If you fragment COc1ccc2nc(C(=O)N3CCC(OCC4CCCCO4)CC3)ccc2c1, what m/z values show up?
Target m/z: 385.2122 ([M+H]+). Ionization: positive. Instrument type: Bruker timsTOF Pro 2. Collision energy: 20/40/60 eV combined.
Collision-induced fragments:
143.037(29)(C9H5NO+)  158.061(1000)(C10H8NO+)  176.071(47)  186.056(135)(C11H8NO2+)  215.082(26)(C12H11N2O2+)  269.130(328)(C16H17N2O2+)  385.213(669)(C22H29N2O4+)
CCS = 189.3
